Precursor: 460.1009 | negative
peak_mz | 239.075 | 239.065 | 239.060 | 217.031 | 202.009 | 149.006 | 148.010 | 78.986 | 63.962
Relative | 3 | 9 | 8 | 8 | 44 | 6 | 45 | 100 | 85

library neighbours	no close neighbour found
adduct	[M+HCOO]-
formula	C20H21N3O3S2
fragments	239.065 C14H11N2S-, 202.009 C9H4N3OS-, 148.010 C7H4N2S-, 78.986 CH3O2S-, 63.962 O2S-
smiles	CC1(NC(=O)c2cn(Cc3ccccc3)nc2-c2cccs2)CCS(=O)(=O)C1
instrument	Bruker timsTOF Pro 2
collision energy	60 eV
ccs	211.8
